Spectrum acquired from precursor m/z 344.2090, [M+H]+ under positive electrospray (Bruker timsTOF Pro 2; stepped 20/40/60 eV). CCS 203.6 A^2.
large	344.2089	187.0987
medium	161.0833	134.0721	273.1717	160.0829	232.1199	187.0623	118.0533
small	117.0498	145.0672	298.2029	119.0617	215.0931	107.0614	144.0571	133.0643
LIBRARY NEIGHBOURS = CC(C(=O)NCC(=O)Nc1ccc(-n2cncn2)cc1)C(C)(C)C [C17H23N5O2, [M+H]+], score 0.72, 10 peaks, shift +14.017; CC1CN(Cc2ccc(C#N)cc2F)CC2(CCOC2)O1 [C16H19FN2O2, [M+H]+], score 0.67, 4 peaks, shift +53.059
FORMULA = C18H25N5O2
FRAGMENTS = 298.2029 C17H24N5+; 232.1199 C11H14N5O+; 187.0987 C10H11N4+; 187.0623 C9H7N4O+; 161.0833 C8H9N4+
SMILES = CC(NC(=O)CCC(C)(C)C)C(=O)Nc1ccc(-n2cncn2)cc1
